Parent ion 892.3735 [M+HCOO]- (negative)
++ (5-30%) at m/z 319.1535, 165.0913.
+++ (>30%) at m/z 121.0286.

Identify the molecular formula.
C46H57NO14
Assign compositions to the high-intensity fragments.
319.1535 C18H23O5-, 165.0913 C10H13O2-, 121.0286 C7H5O2-
Molecule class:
Lipids and lipid-like molecules > Prenol lipids
Which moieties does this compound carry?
ester; amide; ketone; alcohol; benzene ring
Which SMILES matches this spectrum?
CCCCCC(=O)NC(c1ccccc1)C(O)C(=O)OC1CC2(O)C(OC(=O)c3ccccc3)C3C4(OC(C)=O)COC4CC(O)C3(C)C(=O)C(OC(C)=O)C(=C1C)C2(C)C
Molecule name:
Taxol C
Source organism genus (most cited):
Taxus
Instrument:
Orbitrap ID-X
Energy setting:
NCE 60
